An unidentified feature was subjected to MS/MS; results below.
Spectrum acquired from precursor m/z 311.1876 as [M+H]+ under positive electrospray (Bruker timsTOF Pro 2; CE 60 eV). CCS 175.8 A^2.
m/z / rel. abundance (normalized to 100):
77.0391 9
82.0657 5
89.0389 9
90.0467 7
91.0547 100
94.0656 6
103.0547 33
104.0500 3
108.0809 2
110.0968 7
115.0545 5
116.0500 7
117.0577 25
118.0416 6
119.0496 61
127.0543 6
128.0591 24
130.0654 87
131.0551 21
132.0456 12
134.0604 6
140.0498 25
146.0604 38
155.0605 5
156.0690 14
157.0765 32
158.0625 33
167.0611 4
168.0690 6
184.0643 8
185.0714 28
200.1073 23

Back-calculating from [M+H]+, 311.1876 - 1.0073 yields a neutral mass of 310.1803 Da.
22 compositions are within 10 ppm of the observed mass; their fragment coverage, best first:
C18H22N4O +3.1 ppm, 88%
C15H23FN4O2 -0.6 ppm, 75%
C15H26N4OS -7.8 ppm, 70%
C16H27N2O2P -2.2 ppm, 69%
The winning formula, C18H22N4O, shows a +3.1 ppm deviation and RDBE 10.
Explaining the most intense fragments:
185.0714 C11H9N2O+, loss of C7H14N2
158.0625 C10H8NO+, loss of C8H15N3
157.0765 C10H9N2+, loss of C8H14N2O
146.0604 C9H8NO+, loss of C9H15N3
140.0498 C10H6N+, loss of C8H17N3O
130.0654 C9H8N+, loss of C9H15N3O
119.0496 C8H7O+, loss of C10H16N4
103.0547 C8H7+, loss of C10H16N4O
91.0547 C7H7+, loss of C11H16N4O; benzyl/tropylium
Substructure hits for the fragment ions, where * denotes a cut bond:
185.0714 *C(=O)c1ccccc1Cn1cccn1
157.0765 *c1ccccc1Cn1cccn1
119.0496 *Cc1ccccc1C(*)=O
91.0547 *Cc1ccccc1*
Structure: CN1CC2(CCN(C(=O)c3ccccc3Cn3cccn3)C2)C1 (C18H22N4O).
